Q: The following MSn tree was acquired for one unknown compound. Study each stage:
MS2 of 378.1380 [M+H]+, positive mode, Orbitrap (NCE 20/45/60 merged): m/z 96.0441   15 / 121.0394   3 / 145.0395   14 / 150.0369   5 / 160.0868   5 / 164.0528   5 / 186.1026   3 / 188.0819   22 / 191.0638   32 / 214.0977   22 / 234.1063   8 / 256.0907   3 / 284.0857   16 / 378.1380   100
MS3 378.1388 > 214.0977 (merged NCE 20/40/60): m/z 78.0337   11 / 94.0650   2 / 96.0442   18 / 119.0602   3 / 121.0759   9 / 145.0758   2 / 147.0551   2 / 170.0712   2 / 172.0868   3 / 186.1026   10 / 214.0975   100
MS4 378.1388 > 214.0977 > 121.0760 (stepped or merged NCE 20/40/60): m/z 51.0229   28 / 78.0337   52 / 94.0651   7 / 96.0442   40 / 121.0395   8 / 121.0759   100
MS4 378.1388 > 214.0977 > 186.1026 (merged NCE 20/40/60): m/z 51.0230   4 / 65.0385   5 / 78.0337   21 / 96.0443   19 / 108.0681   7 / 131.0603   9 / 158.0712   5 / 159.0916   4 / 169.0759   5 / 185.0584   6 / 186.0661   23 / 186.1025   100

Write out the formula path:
C20H20N5OS+ -(C8H8N2S)-> C12H12N3O+ -(CO)-> C11H12N3+
State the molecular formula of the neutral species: C20H19N5OS. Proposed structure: Cc1cccc2sc(N3CCN(c4cc(=O)n5ccccc5n4)CC3)nc12.
